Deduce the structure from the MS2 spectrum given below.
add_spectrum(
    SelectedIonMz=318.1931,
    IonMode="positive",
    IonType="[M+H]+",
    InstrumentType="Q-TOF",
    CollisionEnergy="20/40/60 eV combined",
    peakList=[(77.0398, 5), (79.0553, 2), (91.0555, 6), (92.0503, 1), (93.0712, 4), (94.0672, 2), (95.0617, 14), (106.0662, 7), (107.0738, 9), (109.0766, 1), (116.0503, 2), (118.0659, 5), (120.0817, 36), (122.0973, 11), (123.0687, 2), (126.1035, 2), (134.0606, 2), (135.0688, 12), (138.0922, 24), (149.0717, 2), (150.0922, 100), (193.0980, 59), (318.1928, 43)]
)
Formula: C16H23N5O2
Smiles: COc1nc(C)cc(C)c1CNC(=O)N(C)Cc1cnn(C)c1
Name: 1-[(2-methoxy-4,6-dimethylpyridin-3-yl)methyl]-3-methyl-3-[(1-methyl-1H-pyrazol-4-yl)methyl]urea
